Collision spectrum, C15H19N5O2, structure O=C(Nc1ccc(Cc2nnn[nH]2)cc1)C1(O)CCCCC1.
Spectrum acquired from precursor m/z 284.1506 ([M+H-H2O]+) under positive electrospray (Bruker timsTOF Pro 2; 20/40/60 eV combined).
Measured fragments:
above 30% of base peak	106.0657; 214.1230
5-30%	77.0387; 79.0553; 81.0697; 109.0650; 132.0442; 186.1268; 256.1462; 284.1502
below 5%	202.0721
